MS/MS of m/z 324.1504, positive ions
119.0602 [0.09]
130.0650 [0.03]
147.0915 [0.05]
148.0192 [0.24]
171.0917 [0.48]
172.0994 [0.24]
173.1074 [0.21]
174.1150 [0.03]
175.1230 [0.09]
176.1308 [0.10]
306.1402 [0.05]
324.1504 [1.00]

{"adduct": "[M+H]+", "formula": "C19H18FN3O", "precursor_ion": "C19H19FN3O+", "smiles": "N#Cc1ccc(C(=O)Nc2ccccc2N2CCCCC2)c(F)c1", "instrument": "Orbitrap ID-X", "collision_energy": "merged NCE 20/45/60"}
